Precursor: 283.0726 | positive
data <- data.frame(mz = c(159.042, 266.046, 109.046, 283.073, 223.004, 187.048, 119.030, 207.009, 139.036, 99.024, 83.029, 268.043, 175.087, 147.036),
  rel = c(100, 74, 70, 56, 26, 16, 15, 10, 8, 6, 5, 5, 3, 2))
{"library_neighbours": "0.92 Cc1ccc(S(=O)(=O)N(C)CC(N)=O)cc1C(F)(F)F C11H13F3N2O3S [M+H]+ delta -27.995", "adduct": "[M+H]+", "candidate_formulas": "C12H11FN2O5 (+0.4 ppm), C10H13F3N2O2S (+1.2 ppm), C7H15Cl2F3N4 (+9.7 ppm); 46 CHNOPSFCl formulas within 10 ppm", "formula": "C10H13F3N2O2S", "fragments": "266.046 C10H11F3NO2S+, 223.004 C8H6F3O2S+, 207.009 C8H6F3OS+, 159.042 C8H6F3+", "neutral_losses": "H3N (ammonia) to 266.046", "rdbe": "4", "smiles": "Cc1ccc(S(=O)(=O)NCCN)cc1C(F)(F)F", "name": "N-(2-aminoethyl)-4-methyl-3-(trifluoromethyl)benzene-1-sulfonamide", "instrument": "Bruker timsTOF Pro 2", "collision_energy": "20/40/60 eV combined", "ccs": "167.2"}
